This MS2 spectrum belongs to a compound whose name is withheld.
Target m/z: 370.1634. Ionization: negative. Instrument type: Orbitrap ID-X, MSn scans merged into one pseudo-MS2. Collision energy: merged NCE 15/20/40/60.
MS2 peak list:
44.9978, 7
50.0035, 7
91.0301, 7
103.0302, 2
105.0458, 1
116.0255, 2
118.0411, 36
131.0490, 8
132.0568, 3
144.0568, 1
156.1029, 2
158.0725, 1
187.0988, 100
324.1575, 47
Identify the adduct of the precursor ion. [M+HCOO]-
Give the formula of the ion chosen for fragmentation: C17H20N7O3-
Which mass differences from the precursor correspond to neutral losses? CH2O2 (formic acid from the adduct) to 324.1575
Suggest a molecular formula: C16H19N7O
Substructures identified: nitrile, urea, pyridine, piperazine, pyrazole
Propose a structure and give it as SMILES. CCn1cc(NC(=O)N2CCN(c3ccc(C#N)cn3)CC2)cn1
